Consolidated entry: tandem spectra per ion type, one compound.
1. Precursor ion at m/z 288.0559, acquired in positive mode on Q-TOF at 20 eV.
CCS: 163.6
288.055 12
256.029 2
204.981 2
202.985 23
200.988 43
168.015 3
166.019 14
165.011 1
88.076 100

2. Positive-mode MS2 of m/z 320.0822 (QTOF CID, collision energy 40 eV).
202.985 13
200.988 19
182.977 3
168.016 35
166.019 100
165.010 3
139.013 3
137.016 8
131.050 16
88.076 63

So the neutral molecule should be 319.0748 from 288.0559 as [M+H-CH3OH]+, 319.0749 from 320.0822 as [M+H]+.
Q: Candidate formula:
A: C14H19Cl2NO3
Q: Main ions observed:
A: from the [M+H]+ precursor, 200.988 C9H7Cl2O+; 137.016 C8H6Cl+; 131.050 C9H7O+; 88.076 C4H10NO+
Q: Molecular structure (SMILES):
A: COC(CN(C)C1c2cc(Cl)cc(Cl)c2CC1O)OC
